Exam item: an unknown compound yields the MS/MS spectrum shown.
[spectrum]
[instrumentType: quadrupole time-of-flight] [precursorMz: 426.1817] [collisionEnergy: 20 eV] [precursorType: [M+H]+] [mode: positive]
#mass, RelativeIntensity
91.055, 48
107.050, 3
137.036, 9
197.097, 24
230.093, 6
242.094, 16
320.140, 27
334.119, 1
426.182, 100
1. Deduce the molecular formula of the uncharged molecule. C26H23N3O3
2. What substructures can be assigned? amide, benzene ring
3. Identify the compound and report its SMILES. Cn1nc(C(=O)N(Cc2ccc(OCc3ccccc3)cc2)c2ccccc2)ccc1=O
